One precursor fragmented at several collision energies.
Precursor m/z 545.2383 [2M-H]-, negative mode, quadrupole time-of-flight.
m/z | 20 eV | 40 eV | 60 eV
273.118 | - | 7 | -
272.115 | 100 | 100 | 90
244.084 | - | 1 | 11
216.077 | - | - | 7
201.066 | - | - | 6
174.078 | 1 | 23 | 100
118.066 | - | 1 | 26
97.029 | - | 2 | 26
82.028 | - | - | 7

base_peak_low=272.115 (C13H14N5O2-); base_peak_high=174.078 (C8H8N5-)
FRAGMENTS	272.115 C13H14N5O2-; 244.084 C11H10N5O2-; 174.078 C8H8N5-; 118.066 C8H8N-; 97.029 C5H5O2-
FORMULA	C13H15N5O2
SMILES	[nH]1nnnc1Cc1ccc(NC(=O)C2(O)CCC2)cc1
